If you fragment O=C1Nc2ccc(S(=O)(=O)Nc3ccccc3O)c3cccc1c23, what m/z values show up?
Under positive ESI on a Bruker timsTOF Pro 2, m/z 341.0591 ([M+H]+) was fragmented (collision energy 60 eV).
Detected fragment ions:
109.053:9.5 [C6H7NO+]; 114.047:17.0; 140.051:21.2 [C10H6N+]; 141.058:18.1; 151.042:6.5; 168.045:5.0 [C11H6NO+]; 169.053:100.0
